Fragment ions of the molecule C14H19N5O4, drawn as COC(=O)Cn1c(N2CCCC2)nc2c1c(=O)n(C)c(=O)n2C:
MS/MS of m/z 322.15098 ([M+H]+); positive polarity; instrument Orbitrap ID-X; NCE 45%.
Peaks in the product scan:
# high, >30%
166.06093, 249.12184, 262.12993 [C12H16N5O2+]
# mid, 5-30%
109.03940, 113.07076, 127.05001, 141.06569, 152.04517, 164.10551, 169.06079, 192.10041, 205.10858, 221.09079, 226.08216, 237.13458, 322.15044 [C14H20N5O4+]
# low, <5%
136.07431 [C6H8N4+], 177.11337, 199.07458, 234.09816 [C10H12N5O2+]
